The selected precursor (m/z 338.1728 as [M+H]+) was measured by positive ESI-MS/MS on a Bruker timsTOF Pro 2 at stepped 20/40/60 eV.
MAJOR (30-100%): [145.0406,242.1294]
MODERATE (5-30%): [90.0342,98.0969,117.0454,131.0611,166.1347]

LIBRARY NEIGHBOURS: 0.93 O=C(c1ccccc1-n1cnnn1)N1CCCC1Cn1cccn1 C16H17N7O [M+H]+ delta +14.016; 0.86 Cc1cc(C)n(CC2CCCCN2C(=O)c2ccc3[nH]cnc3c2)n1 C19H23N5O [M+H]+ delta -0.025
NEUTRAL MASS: 337.1651
FORMULA: C17H19N7O
SMILES: O=C(c1ccc(-n2cnnn2)cc1)N1CCCCC1Cn1cccn1
